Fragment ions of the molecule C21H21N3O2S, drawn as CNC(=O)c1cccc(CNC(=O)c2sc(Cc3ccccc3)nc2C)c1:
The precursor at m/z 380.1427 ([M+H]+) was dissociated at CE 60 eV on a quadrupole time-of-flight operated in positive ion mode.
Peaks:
**DOMINANT (> 30 %)** 91.0549 [C7H7+] / 112.0219 [C5H6NS+] / 119.0496 [C8H7O+] / 188.0533 [C11H10NS+] / 216.0483 [C12H10NOS+]
**INTERMEDIATE (5–30 %)** 120.0811 [C8H10N+] / 144.0813 / 147.0269 / 148.0342 / 148.0764 [C9H10NO+]
**MINOR (≤ 5 %)** 70.9955 / 72.0036 / 77.0391 [C6H5+] / 93.0706 [C7H9+] / 103.0547 [C8H7+] / 118.0657 [C8H8N+] / 153.0105 [C6H5N2OS+] / 161.0420 / 178.0783 / 179.0858
